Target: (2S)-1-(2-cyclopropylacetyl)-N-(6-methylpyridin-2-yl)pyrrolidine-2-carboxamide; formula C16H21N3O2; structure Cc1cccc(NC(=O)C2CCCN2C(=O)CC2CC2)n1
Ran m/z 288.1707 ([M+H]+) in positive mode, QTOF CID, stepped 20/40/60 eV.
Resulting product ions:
70.066	43	C4H8N+
92.050	6	C6H6N+
109.077	17	C6H9N2+
152.108	100	C9H14NO+
180.103	54	C10H14NO2+
206.130	6	C11H16N3O+
270.161	26	C16H20N3O+
288.172	62	C16H22N3O2+
Ion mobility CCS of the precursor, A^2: 169.0
